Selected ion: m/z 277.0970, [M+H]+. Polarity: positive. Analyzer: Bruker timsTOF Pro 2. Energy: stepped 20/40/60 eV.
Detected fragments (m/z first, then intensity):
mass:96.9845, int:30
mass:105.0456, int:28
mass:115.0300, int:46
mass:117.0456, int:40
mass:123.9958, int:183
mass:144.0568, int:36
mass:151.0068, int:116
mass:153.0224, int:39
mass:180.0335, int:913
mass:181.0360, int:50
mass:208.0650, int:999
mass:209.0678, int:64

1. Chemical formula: C12H13ClN6
2. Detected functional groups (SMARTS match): aniline nitrogen, nitrile, pyridine, aryl chloride
3. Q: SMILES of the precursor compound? n1ccn(CCCNc2nc(C)c(C#N)cc2Cl)n1
4. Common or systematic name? 5-chloro-2-methyl-6-{[3-(1H-1,2,3-triazol-1-yl)propyl]amino}pyridine-3-carbonitrile
